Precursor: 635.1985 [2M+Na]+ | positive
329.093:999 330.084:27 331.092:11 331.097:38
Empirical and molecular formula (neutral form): C15H18N2O3S
Annotated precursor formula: C30H36N4NaO6S2+
Instrument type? Bruker timsTOF Pro 2
Energy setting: 60 eV
Collision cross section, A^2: 245.6
